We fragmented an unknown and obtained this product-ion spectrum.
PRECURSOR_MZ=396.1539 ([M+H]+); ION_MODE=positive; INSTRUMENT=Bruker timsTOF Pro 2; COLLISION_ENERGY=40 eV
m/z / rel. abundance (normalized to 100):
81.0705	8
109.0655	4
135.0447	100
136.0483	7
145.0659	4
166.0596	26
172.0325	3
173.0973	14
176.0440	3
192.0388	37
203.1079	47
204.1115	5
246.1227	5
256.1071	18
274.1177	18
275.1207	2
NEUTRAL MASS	395.1457
FRAGMENTS	256.1071 C14H14N3O2+, 192.0388 C6H5F3N3O+, 166.0596 C5H7F3N3+, 81.0705 C6H9+
FORMULA	C19H20F3N3O3
SMILES	O=C(Nc1ccn(CC(F)(F)F)n1)C1(c2ccc3c(c2)OCO3)CCCCC1
NAME	1-(1,3-dioxaindan-5-yl)-N-[1-(2,2,2-trifluoroethyl)-1H-pyrazol-3-yl]cyclohexane-1-carboxamide
